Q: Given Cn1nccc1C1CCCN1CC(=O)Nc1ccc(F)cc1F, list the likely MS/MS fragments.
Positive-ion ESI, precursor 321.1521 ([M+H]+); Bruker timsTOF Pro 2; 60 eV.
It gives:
++ 5-30% at m/z 77.039 119.061.
+++ >30% at m/z 82.066 [C5H8N+] 93.058 94.066 95.061 135.092 [C8H11N2+] 142.047 [C7H6F2N+].
